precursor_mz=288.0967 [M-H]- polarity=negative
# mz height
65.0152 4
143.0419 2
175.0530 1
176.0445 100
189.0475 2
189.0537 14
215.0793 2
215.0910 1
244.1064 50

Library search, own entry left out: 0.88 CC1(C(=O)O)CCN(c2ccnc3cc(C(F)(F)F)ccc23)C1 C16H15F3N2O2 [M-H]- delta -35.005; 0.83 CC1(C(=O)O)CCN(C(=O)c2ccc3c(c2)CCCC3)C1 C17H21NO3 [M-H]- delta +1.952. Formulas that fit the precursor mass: C8H20ClN3O6 (-0.3 ppm), C12H14F3N3O2 (+0.6 ppm), C7H20FN5O2S2 (-0.9 ppm), C10H19F3NO3P (-5.1 ppm); 29 CHNOPSFCl formulas within 10 ppm. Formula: C12H14F3N3O2. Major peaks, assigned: 244.1064 C11H13F3N3-, 176.0445 C6H5F3N3-. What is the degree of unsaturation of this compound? 6. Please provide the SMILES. Cc1nc(N2CCCC(C(=O)O)C2)cc(C(F)(F)F)n1. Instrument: Bruker timsTOF Pro 2. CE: 40 eV. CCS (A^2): 168.2.
